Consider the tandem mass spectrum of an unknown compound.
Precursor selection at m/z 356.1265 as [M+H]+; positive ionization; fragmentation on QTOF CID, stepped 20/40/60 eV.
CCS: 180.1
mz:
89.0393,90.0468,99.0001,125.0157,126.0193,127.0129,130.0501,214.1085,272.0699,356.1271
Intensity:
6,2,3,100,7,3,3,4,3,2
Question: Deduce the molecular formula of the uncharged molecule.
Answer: C17H22ClNO5
Question: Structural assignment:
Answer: O=C(O)CCN(C(=O)COCc1ccccc1Cl)C1CCOCC1
